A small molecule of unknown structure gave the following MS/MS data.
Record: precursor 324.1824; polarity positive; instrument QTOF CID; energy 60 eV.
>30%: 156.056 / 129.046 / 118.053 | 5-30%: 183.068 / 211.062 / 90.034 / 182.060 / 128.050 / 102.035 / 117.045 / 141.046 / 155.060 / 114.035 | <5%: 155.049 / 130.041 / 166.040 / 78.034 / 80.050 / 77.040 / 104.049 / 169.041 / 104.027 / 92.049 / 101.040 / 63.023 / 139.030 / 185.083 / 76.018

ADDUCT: [M+H]+
NEUTRAL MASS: 323.1746
FRAGMENTS: 211.062 C11H7N4O+, 183.068 C10H7N4+, 156.056 C9H6N3+, 128.050 C9H6N+, 90.034 C6H4N+
FORMULA: C18H21N5O
RDBE: 11
SMILES: CC(C)C1CCCN1C(=O)c1ccc(-n2ncc(C#N)c2N)cc1
